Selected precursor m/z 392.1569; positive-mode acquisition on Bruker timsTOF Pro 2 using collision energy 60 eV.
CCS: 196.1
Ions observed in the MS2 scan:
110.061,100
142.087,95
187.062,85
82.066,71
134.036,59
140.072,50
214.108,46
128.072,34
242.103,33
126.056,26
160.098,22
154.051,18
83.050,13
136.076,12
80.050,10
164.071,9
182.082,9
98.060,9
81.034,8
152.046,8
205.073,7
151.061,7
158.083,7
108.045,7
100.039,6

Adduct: [M+H]+
Formula: C17H21N5O6
Fragments: 187.062 C9H7N4O+; 142.087 C7H12NO2+; 110.061 C6H8NO+
Smiles: COC(=O)C1CC(O)CN(C(=O)CCC(=O)Nc2ccc3[nH]c(=O)[nH]c3n2)C1
